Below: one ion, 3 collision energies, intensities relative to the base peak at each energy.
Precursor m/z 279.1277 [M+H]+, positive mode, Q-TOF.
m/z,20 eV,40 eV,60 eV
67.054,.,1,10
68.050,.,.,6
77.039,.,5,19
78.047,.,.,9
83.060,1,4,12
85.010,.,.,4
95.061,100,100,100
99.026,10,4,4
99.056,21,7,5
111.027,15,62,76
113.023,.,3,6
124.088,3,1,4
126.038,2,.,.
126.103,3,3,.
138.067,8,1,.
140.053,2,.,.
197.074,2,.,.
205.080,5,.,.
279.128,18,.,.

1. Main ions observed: 111.027 C6H7S+, 99.056 C4H7N2O+, 95.061 C5H7N2+, 83.060 C4H7N2+
2. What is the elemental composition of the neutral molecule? C13H18N4OS
3. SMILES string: C(NC(=O)N(C)Cc1cnn(C)c1)c1sccc1C
